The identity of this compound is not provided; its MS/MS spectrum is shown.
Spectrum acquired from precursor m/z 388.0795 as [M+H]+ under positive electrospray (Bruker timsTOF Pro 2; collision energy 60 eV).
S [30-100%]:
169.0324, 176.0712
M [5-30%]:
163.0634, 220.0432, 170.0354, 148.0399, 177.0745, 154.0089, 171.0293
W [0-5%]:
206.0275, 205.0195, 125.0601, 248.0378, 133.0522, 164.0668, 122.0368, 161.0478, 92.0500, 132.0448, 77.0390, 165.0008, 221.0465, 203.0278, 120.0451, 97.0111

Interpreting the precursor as [M+H]+ gives M = 388.0795 - 1.0073, i.e. 387.0722 Da.
Elemental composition C18H17N3O3S2 (+2.8 ppm, RDBE 12), picked from 168 formulas within 10 ppm.
How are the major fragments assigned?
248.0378 C12H10NO3S+, loss of C6H8N2S
220.0432 C11H10NO2S+, loss of C7H8N2OS
206.0275 C10H8NO2S+, loss of C8H10N2OS
205.0195 C10H7NO2S+, loss of C8H11N2OS
125.0601 C7H9O2+, loss of C11H9N3OS2
Give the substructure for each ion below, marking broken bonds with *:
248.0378 *C(=O)c1csc(-c2ccc(OC)c(OC)c2)n1
220.0432 *c1csc(-c2ccc(OC)c(OC)c2)n1
Answer: N-{4H,5H,6H-cyclopenta[d][1,3]thiazol-2-yl}-2-(3,4-dimethoxyphenyl)-1,3-thiazole-4-carboxamide; C18H17N3O3S2; c1(OC)cc(-c2nc(C(=O)Nc3nc4c(s3)CCC4)cs2)ccc1OC
